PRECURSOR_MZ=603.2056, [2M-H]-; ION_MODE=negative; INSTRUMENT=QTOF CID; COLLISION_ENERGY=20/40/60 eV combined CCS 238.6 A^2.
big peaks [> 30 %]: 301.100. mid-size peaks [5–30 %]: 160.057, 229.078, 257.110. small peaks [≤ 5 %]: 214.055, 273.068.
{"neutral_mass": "302.1067", "formula": "C16H15FN2O3", "groups": "carboxylic acid; amide; benzene ring; pyridine; aryl fluoride", "smiles": "Cc1nc2cc(F)ccc2cc1C(=O)NC1(C(=O)O)CCC1"}
